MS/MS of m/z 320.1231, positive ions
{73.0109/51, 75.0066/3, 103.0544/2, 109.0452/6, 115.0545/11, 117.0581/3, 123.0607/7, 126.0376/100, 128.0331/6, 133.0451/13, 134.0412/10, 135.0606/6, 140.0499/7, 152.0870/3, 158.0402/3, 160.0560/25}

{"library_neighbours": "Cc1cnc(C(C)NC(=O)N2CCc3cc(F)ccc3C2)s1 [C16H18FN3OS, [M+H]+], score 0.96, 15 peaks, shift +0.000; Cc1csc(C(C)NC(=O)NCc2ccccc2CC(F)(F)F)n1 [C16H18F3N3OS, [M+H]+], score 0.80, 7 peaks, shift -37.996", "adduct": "[M+H]+", "neutral_mass": "319.1155", "candidate_formulas": "C10H17F4N3O4 (+1.0 ppm), C16H18FN3OS (+1.1 ppm), C13H19F2N3O2S (-2.4 ppm), C13H16F3N3O3 (+4.5 ppm), C15H23ClFNOS (-4.6 ppm); 48 CHNOPSFCl formulas within 10 ppm", "formula": "C16H18FN3OS", "fragments": "160.0560 C10H7FN+, 140.0499 C10H6N+, 135.0606 C9H8F+, 134.0412 C8H5FN+, 133.0451 C9H6F+, 126.0376 C6H8NS+, 123.0607 C8H8F+, 115.0545 C9H7+", "diagnostic_ions": "109.0452 = fluorobenzyl", "rdbe": "9", "smiles": "c1(F)ccc2c(c1)CN(C(=O)NC(C)c1ncc(C)s1)CC2", "instrument": "Bruker timsTOF Pro 2", "collision_energy": "60 eV", "ccs": "176.6"}
